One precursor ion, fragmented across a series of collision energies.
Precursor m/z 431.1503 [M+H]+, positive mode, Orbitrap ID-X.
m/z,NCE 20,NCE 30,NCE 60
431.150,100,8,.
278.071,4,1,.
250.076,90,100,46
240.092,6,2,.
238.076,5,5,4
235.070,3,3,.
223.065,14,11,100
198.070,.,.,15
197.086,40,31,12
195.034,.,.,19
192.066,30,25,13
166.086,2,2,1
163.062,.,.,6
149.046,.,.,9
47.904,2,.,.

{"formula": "C19H22N6O4S", "smiles": "n12ccc(N3CCSCC3)nc1nn(CC(=O)Nc1ccc(OC)c(OC)c1)c2=O", "name": "N-(3,4-DIMETHOXYPHENYL)-2-[3-OXO-7-(THIOMORPHOLIN-4-YL)-2H,3H-[1,2,4]TRIAZOLO[4,3-A]PYRIMIDIN-2-YL]ACETAMIDE"}
